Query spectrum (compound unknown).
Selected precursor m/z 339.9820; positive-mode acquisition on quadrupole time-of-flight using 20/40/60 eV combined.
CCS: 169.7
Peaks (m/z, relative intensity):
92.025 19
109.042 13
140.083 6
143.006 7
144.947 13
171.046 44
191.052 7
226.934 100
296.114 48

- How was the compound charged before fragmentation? [M+H-NH3]+
- Empirical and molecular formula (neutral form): C13H13BrN2O5
- What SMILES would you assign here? NC(=O)C1COCCN1C(=O)c1cc(Br)c2c(c1)OCO2
